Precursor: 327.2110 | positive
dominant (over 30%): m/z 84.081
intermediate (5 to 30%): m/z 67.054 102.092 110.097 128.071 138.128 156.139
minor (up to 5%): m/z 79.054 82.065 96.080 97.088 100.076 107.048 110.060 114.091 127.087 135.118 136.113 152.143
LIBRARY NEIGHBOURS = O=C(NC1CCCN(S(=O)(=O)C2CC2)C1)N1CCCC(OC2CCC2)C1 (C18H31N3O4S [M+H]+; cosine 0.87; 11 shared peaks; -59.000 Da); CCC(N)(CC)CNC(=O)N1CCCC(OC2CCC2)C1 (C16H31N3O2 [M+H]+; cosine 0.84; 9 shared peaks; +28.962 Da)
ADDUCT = [M+H]+
FORMULA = C17H30N2O2S
SMILES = CCSC1CCC(NC(=O)N2CCC(OCC3CC3)CC2)C1
INSTRUMENT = Bruker timsTOF Pro 2
COLLISION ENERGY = 40 eV
CCS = 185.5
